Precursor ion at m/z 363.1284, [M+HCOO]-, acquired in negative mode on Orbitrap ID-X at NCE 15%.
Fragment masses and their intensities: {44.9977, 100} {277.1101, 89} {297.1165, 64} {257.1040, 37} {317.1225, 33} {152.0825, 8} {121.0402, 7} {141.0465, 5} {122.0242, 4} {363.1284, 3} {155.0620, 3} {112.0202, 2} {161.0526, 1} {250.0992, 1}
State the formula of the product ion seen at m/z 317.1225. C13H16F3N4O2-
Deduce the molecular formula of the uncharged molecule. C13H17F3N4O2
What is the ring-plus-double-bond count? 6
Propose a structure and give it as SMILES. CC(C(=O)N1CC(C(N)=O)C(C(F)(F)F)C1)c1cnn(C)c1
